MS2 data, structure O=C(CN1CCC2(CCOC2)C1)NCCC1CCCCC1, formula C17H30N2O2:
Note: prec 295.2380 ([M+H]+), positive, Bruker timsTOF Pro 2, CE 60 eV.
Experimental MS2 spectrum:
69.0700 26 [C5H9+] | 77.0384 10 [C6H5+] | 79.0544 16 [C6H7+] | 81.0698 5 [C6H9+] | 97.0650 100 [C6H9O+] | 108.0811 6 [C7H10N+] | 110.0968 18 [C7H12N+] | 140.1077 32 [C8H14NO+]
Ion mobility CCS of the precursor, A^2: 184.3
